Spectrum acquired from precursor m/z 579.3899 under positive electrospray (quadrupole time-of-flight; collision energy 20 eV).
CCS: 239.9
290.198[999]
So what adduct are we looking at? [2M+H]+
Identify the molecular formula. C15H23N5O
Major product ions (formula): 290.198 C15H24N5O+
From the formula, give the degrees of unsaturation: 7
